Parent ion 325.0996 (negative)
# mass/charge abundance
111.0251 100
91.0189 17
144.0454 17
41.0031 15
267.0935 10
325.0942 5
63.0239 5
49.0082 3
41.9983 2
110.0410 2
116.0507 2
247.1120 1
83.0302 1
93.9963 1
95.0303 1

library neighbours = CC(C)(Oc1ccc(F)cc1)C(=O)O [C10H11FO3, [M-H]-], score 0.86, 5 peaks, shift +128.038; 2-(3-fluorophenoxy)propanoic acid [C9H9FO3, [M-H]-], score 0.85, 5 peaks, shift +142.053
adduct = [M-H]-
neutral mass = 326.1067
formula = C18H15FN2O3
groups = amide; benzene ring; pyridine; furan; aryl fluoride
smiles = O=C(COc1ccc(F)cc1)NCc1ccnc(-c2ccco2)c1
instrument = Orbitrap ID-X, MSn scans merged into one pseudo-MS2
collision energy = stepped or merged NCE 20/30/40/60
